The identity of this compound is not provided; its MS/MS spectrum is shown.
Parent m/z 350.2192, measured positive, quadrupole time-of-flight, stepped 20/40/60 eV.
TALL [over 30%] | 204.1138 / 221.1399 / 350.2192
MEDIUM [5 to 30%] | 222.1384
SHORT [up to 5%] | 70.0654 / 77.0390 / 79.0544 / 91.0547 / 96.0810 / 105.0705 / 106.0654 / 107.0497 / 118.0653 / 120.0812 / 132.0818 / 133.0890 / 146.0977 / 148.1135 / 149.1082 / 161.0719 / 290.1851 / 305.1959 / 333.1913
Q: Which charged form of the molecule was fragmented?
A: [M+H]+
Q: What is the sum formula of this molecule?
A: C17H27N5O3
Q: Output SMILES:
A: CC(C(=O)NCC1CCCO1)N1CCCC(c2cc(C(N)=O)[nH]n2)C1
Q: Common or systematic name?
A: 3-[1-(1-{[(oxolan-2-yl)methyl]carbamoyl}ethyl)piperidin-3-yl]-1H-pyrazole-5-carboxamide
